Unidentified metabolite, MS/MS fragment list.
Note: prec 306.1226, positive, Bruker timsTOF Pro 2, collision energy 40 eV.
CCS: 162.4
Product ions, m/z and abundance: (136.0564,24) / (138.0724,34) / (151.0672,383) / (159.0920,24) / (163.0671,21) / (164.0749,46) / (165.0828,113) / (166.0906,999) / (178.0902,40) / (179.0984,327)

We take [M+H]+, so the intact neutral weighs 306.1226 - 1.0073 = 305.1153 Da.
Searched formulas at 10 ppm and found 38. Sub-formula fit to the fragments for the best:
C13H15F4N3O +0.7 ppm, 100%
C11H12FN9O +1.4 ppm, 100%
C15H19ClF3N -1.6 ppm, 100%
C8H13F2N9O2 -2.3 ppm, 100%
C16H14F3N3 +4.4 ppm, 100%
Spectrum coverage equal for C13H15F4N3O and C16H14F3N3. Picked C13H15F4N3O, +0.7 ppm, RDBE 6.
Interpretation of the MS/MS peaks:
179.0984 C10H12FN2+, loss of C3H4F3NO
178.0902 C10H11FN2+, loss of C3H5F3NO
166.0906 C9H11FN2+, loss of C4H5F3NO
165.0828 C9H10FN2+, loss of C4H6F3NO
164.0749 C9H9FN2+, loss of C4H7F3NO
151.0672 C5H9F2N2O+, loss of C8H7F2N
These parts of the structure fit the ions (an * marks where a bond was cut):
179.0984 *CN1CCN(C)c2cc(F)ccc21
178.0902 *CN1CCN(C)c2cc(F)ccc21
166.0906 *N1CCN(C)c2cc(F)ccc21
165.0828 *N1CCN(C)c2cc(F)ccc21
Everything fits CN1CCN(CC(=O)NCC(F)(F)F)c2ccc(F)cc21, a C13H15F4N3O molecule.
